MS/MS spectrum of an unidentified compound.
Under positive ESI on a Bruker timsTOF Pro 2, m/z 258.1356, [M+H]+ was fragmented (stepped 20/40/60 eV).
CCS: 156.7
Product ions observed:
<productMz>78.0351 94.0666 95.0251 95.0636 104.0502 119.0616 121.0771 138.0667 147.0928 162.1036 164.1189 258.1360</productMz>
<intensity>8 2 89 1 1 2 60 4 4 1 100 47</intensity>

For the [M+H]+ case the neutral comes to 258.1356 - 1.0073 = 257.1283 Da.
Formula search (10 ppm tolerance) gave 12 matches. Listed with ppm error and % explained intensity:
C10H16FN5O2 -1.9 ppm, 100%
C13H15N5O +2.6 ppm, 100%
C11H20N3O2P -3.9 ppm, 100%
C12H20ClN3O -4.5 ppm, 97%
Rather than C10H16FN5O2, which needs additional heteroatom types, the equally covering C13H15N5O is selected (+2.6 ppm, RDBE 9).
Working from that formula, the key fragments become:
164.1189 C9H14N3+, loss of C4H2N2O
147.0928 C9H11N2+, loss of C4H5N3O
138.0667 C6H8N3O+, loss of C7H8N2
121.0771 C7H9N2+, loss of C6H7N3O
95.0251 C4H3N2O+, loss of C9H13N3
78.0351 C5H4N+, loss of C8H12N4O
Portions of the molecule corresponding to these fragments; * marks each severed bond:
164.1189 *N1CCN(c2ccccn2)CC1
147.0928 *CCN(CC*)c1ccccn1
95.0251 *C(=O)c1cn[nH]c1
78.0351 *c1ccccn1
Output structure O=C(c1cn[nH]c1)N1CCN(c2ccccn2)CC1, formula C13H15N5O.
